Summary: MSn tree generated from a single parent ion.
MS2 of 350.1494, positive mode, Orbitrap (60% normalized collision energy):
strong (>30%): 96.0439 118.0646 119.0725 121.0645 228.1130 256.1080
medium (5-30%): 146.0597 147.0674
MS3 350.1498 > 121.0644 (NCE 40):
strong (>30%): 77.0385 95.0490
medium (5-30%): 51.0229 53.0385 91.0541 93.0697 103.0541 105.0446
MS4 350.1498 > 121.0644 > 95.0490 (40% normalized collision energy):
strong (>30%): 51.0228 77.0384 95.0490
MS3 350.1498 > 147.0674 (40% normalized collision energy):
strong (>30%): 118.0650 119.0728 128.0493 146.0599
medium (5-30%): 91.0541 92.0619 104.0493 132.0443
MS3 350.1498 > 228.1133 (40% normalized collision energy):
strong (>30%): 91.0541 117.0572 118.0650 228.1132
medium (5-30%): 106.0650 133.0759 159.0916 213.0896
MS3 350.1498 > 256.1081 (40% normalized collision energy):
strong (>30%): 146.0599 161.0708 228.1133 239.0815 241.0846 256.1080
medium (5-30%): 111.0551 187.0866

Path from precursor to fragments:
C20H20N3O3+ -(C12H11N3O2)-> C8H9O+ -(C2H2)-> C6H7O+
C20H20N3O3+ -(C11H11N2O2)-> C9H9NO+
C20H20N3O3+ -(C7H6O2)-> C13H14N3O+
C20H20N3O3+ -(C6H6O)-> C14H14N3O2+
Question: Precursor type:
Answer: [M+H]+
Question: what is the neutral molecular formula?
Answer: C20H19N3O3
Question: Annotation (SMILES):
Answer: Cc1ccc(Oc2ccc(NC(=O)C(C)Oc3ccccc3)cc2)nn1
